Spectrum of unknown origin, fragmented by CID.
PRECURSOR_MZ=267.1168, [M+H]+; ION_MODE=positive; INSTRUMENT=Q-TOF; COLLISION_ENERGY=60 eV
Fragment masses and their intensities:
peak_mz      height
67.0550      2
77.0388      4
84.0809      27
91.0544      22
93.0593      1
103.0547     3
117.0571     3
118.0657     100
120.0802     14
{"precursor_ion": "C13H19N2O2S+", "diagnostic_ions": "91.0544 = benzyl/tropylium, 84.0809 = tetrahydropyridinium (piperidine type), 77.0388 = phenyl", "formula": "C13H18N2O2S", "rdbe": "6", "groups": "secondary amine; aniline nitrogen; sulfonamide; benzene ring; piperidine", "smiles": "O=S(=O)(C1CCCNC1)N1CCc2ccccc21"}
